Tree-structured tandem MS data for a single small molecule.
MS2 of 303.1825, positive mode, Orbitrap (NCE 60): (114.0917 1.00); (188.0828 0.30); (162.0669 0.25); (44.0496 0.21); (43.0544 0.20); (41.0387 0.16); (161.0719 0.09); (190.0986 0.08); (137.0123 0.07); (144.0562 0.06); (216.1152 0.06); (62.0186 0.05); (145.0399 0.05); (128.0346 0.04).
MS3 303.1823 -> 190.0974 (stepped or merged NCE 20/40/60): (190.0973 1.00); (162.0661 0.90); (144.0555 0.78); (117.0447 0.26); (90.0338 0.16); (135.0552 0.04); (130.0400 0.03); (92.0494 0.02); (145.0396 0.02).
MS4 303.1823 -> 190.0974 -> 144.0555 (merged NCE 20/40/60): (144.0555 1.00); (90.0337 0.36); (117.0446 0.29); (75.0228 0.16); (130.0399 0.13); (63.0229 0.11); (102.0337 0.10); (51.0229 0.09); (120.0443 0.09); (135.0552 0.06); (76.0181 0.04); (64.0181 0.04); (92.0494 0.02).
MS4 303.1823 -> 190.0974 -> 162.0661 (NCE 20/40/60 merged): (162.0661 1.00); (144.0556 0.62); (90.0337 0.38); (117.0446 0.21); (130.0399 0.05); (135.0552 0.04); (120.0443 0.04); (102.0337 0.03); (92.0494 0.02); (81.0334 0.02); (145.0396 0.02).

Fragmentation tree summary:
C16H23N4O2+ -(C6H11NO)-> C10H12N3O+ -(C2H6O)-> C8H6N3+
C16H23N4O2+ -(C6H11NO)-> C10H12N3O+ -(C2H4)-> C8H8N3O+
{"adduct": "[M+H]+", "formula": "C16H22N4O2", "smiles": "CCn1c(=O)c(NCCNC(=O)C(C)C)nc2ccccc21"}
